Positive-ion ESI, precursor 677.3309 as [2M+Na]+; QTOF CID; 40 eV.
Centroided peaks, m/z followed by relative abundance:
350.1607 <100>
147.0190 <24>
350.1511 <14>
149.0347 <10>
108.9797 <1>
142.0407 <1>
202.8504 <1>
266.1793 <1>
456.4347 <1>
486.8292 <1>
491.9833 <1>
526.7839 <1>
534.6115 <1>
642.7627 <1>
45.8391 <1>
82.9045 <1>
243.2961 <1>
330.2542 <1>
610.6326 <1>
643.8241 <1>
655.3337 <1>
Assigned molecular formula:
C17H21N5O2
Q: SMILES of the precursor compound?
Cc1ccc(C2(C)CCN(C(=O)c3cn(CC(N)=O)nn3)C2)cc1
